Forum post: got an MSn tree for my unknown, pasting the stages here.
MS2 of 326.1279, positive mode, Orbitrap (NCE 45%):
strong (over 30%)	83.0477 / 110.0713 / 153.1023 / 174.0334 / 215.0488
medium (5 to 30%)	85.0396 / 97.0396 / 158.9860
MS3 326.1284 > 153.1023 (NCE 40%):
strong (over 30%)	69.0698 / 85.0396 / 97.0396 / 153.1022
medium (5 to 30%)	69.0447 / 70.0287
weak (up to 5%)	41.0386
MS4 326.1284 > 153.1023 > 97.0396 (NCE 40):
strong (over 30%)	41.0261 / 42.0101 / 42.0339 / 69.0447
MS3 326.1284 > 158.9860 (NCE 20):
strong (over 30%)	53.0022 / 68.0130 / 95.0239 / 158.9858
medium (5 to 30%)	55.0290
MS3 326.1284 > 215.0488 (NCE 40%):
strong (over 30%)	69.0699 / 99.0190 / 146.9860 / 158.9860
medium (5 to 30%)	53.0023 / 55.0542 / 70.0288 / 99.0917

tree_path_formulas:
C13H20N5O3S+ -(C5H7N3O2S)-> C8H13N2O+ -(C4H8)-> C4H5N2O+
C13H20N5O3S+ -(C9H17N3)-> C4H3N2O3S+
C13H20N5O3S+ -(C5H9N3)-> C8H11N2O3S+
Question: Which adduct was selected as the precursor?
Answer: [M+H]+
Question: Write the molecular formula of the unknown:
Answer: C13H19N5O3S
Question: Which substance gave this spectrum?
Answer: N-(1-ethyl-1H-pyrazol-5-yl)-6,6-dimethyl-5H,6H,7H-pyrazolo[3,2-b][1,3]oxazine-3-sulfonamide
Question: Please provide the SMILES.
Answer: C1(C)(C)COc2c(S(=O)(=O)Nc3ccnn3CC)cnn2C1
